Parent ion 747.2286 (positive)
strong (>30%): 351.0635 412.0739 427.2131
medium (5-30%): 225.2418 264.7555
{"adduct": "[2M+H]+", "formula": "C18H19N3O4S", "instrument": "Bruker timsTOF Pro 2", "collision_energy": "20/40/60 eV combined", "ccs": "252.9"}
